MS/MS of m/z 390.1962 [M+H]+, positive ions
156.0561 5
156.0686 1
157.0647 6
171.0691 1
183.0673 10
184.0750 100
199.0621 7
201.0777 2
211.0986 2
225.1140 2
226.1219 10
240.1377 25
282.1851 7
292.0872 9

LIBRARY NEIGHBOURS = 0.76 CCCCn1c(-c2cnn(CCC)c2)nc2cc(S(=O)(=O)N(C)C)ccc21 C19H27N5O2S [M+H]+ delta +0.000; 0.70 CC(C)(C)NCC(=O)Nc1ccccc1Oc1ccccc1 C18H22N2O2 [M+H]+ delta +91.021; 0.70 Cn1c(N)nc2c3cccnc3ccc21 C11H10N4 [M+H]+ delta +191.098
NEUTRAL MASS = 389.1885
CANDIDATE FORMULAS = C19H27N5O2S (+1.0 ppm), C15H32FNO7S (+1.5 ppm), C17H34Cl2FNO3 (-2.7 ppm), C11H26ClF2N9O2 (+6.0 ppm), C10H26F2N9O3P (+6.4 ppm); 76 CHNOPSFCl formulas within 10 ppm
FORMULA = C19H27N5O2S
NAME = 1-butyl-N,N-dimethyl-2-[1-(propan-2-yl)-1H-pyrazol-4-yl]-1H-1,3-benzodiazole-5-sulfonamide
SMILES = CCCCn1c(-c2cnn(C(C)C)c2)nc2cc(S(=O)(=O)N(C)C)ccc21
INSTRUMENT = Bruker timsTOF Pro 2
COLLISION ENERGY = 60 eV
CCS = 202.7
